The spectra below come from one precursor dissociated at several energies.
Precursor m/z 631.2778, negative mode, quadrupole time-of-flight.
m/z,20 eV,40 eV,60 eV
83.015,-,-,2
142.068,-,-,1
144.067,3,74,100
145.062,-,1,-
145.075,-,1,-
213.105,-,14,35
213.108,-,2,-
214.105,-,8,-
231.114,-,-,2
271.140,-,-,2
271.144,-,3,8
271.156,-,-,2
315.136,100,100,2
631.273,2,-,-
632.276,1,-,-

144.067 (C6H10NO3-) becomes the base peak at high energy, while 315.136 (C17H19N2O4-) holds that role at low energy.
Ion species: [2M-H]-
What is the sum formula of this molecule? C17H20N2O4
Candidate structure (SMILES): O=C(O)CC1COCCN1C(=O)CCc1ccc2[nH]ccc2c1
